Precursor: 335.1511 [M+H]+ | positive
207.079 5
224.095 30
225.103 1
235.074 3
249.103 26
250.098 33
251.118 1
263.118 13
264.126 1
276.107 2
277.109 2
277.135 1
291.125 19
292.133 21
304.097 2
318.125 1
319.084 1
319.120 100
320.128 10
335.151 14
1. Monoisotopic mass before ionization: 334.1430
2. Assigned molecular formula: C19H18N4O2
3. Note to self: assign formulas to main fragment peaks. 319.120 C18H15N4O2+; 291.125 C17H15N4O+; 263.118 C17H15N2O+; 250.098 C15H12N3O+; 224.095 C14H12N2O+
4. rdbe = 13
5. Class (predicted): Phenylbenzimidazoles
6. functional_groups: lactam, methoxy, benzene ring, imidazole
7. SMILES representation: COc1ccc(-c2nc3ccc(C4=NNC(=O)CC4C)cc3[nH]2)cc1
8. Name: pimobendan
9. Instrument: Orbitrap ID-X
10. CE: NCE 60%
